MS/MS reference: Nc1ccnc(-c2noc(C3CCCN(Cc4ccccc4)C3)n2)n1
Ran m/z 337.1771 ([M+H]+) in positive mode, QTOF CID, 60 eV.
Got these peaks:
91.054	100	C7H7+
130.065	9	C9H8N+
170.097	7
65.038	4	C5H5+
94.040	4	C4H4N3+
168.081	4
156.080	3
99.056	2
184.112	2
154.064	2
136.062	2	C5H6N5+
